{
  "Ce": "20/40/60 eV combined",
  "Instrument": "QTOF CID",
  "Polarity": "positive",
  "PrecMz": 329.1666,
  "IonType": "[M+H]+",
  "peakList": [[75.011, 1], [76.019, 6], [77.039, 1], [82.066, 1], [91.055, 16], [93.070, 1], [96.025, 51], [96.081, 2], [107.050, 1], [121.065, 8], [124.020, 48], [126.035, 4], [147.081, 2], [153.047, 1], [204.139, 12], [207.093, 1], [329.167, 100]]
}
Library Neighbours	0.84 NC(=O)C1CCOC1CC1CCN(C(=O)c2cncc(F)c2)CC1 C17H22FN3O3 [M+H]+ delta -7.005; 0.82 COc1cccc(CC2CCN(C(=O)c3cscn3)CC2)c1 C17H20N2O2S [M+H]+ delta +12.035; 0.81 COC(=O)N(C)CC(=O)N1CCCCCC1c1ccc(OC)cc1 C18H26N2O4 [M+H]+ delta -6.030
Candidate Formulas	C19H21FN2O2 (+1.9 ppm), C13H26ClFN2O4 (+8.6 ppm), C9H25N6O5P (-9.4 ppm), C9H25ClN8OS (+10.0 ppm); 43 CHNOPSFCl formulas within 10 ppm
Formula	C19H21FN2O2
Precursor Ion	C19H22FN2O2+
Fragments	204.139 C13H18NO+, 126.035 C6H5FNO+, 124.020 C6H3FNO+, 121.065 C8H9O+, 96.025 C5H3FN+, 91.055 C7H7+, 76.019 C5H2N+
Diagnostic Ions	91.055 = benzyl/tropylium
Groups	amide; methoxy; benzene ring; pyridine; piperidine; aryl fluoride
Name	3-fluoro-5-{4-[(2-methoxyphenyl)methyl]piperidine-1-carbonyl}pyridine
Smiles	COc1ccccc1CC1CCN(C(=O)c2cncc(F)c2)CC1
